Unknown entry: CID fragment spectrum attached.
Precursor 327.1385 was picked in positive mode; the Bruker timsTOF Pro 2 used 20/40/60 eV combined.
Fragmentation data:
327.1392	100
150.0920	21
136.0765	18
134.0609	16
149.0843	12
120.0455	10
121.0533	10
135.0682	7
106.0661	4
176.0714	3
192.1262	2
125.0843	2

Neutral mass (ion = [M+H]+): 327.1385 - 1.0073 = 326.1312 Da.
54 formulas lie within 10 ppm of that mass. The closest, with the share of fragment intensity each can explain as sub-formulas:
C15H20ClFN4O +0.8 ppm, 100%
C13H16F2N6O2 +2.9 ppm, 100%
C15H22N2O4S +3.7 ppm, 100%
C8H17ClF2N10 +5.5 ppm, 100%
C16H15FN6O +6.4 ppm, 100%
Fragment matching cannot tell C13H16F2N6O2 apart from C15H22N2O4S; the correct formula is C15H22N2O4S (+3.7 ppm, RDBE 6).
The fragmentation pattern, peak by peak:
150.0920 C9H12NO+, loss of C6H11NO3S
149.0843 C9H11NO+, loss of C6H12NO3S
136.0765 C8H10NO+, loss of C7H13NO3S
134.0609 C8H8NO+, loss of C7H15NO3S
120.0455 C7H6NO+, loss of C8H17NO3S
Fragment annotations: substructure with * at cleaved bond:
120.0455 *N(*)c1ccccc1OC
Result: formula C15H22N2O4S, SMILES COc1ccccc1N1CCN(C(=O)C(C)S(C)(=O)=O)CC1
